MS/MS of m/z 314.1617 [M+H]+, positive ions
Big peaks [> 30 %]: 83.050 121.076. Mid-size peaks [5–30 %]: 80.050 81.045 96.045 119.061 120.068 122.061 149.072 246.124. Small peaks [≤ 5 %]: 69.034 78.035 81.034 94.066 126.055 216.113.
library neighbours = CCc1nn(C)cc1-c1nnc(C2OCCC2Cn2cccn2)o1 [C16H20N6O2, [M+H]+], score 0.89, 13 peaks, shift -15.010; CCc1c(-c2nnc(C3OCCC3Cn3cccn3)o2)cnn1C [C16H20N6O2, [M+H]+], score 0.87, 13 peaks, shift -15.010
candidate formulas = C16H19N5O2 (+1.8 ppm), C13H20FN5O3 (-1.9 ppm), C9H24N5O5P (+9.3 ppm); 28 CHNOPSFCl formulas within 10 ppm
formula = C16H19N5O2
fragments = 121.076 C7H9N2+; 120.068 C7H8N2+; 83.050 C5H7O+
rdbe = 10
groups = pyrazole
smiles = Cc1ccn(C)c1-c1nnc(C2OCCC2Cn2cccn2)o1
instrument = Bruker timsTOF Pro 2
collision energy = 40 eV
ccs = 174.4
